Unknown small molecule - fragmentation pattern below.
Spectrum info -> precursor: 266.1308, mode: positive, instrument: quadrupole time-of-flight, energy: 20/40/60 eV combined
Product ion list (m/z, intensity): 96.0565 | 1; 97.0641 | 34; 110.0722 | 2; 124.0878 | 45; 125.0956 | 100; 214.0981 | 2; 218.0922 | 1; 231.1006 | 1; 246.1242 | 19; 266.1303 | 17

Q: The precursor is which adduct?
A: [M+H]+
Q: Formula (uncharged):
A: C13H16FN3O2
Q: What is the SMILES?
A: CCn1c(C)nnc1COc1c(F)cccc1OC
